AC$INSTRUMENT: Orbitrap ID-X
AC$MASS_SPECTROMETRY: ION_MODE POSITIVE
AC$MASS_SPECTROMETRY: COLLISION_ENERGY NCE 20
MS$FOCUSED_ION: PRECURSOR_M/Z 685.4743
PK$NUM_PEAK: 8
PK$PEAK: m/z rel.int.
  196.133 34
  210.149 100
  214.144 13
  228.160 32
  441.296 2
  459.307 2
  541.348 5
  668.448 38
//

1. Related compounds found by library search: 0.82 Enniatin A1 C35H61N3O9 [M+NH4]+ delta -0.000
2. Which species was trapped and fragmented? [M+NH4]+
3. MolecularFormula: C35H61N3O9
4. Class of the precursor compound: Organic acids and derivatives > Peptidomimetics > Depsipeptides
5. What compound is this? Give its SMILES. N1(C)C(=O)C(C(C)C)OC(=O)C(C(C)C)N(C)C(=O)C(C(C)C)OC(=O)C(C(C)CC)N(C)C(=O)C(CC(C)C)OC(=O)C1C(C)C
